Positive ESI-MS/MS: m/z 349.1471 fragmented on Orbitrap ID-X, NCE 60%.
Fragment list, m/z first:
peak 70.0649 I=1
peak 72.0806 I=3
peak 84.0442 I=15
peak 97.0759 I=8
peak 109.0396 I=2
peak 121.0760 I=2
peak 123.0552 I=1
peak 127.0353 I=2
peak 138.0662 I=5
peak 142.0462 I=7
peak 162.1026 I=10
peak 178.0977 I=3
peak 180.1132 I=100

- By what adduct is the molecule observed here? [M+H]+
- What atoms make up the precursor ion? C17H19F2N4O2+
- Neutral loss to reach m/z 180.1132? C8H5F2NO
- Chemical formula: C17H18F2N4O2
- SMILES: C1CCCN1c1nc(C)cc(OCC(=O)Nc2ccc(F)cc2F)n1
- Record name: N-(2,4-difluorophenyl)-2-{[6-methyl-2-(pyrrolidin-1-yl)pyrimidin-4-yl]oxy}acetamide
